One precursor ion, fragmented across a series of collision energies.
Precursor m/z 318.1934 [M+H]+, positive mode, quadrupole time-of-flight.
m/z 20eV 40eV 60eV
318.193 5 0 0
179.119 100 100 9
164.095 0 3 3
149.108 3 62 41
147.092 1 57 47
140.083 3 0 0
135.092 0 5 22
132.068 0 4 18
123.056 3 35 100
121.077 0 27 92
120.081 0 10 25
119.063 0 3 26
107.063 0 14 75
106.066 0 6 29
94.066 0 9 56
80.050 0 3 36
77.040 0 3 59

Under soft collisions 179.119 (C10H15N2O+) leads; under hard collisions 123.056 (C6H7N2O+) leads.
1. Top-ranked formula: C16H23N5O2
2. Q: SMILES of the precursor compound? COCCn1ncc2c1C(NC(=O)c1nc(C)[nH]c1C)CCC2
